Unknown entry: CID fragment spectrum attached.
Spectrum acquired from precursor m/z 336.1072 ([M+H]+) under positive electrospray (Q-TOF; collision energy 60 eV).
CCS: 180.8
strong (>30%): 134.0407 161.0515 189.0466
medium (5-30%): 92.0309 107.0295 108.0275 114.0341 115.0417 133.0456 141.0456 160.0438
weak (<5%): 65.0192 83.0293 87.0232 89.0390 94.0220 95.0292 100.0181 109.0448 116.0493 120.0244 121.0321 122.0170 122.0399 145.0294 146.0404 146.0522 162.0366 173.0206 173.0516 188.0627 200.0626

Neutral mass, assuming [M+H]+: 336.1072 - 1.0073 = 335.0999 Da.
The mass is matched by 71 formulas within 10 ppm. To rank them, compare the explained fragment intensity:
C15H12F3N5O +1.6 ppm, 100%
C12H13F4N5O2 -1.8 ppm, 100%
C13H17F3N3O2P -3.4 ppm, 100%
C15H15F2N5S -5.1 ppm, 100%
C17H18FNO3S +2.3 ppm, 99%
Fragments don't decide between C15H12F3N5O and C12H13F4N5O2 here. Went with C15H12F3N5O (+1.6 ppm, RDBE 11).
Main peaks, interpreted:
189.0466 C10H6FN2O+, loss of C5H7F2N3
161.0515 C9H6FN2+, loss of C6H7F2N3O
141.0456 C6H6FN2O+, loss of C9H7F2N3
120.0244 C7H3FN+, loss of C8H10F2N4O
107.0295 C7H4F+, loss of C8H9F2N5O
Substructure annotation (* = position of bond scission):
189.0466 *C(=O)c1ccc(-n2cccn2)c(F)c1
161.0515 *c1ccc(-n2cccn2)c(F)c1
Candidate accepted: c1ccnn1-c1ccc(C(=O)Nc2cnn(CC(F)F)c2)cc1F, C15H12F3N5O.
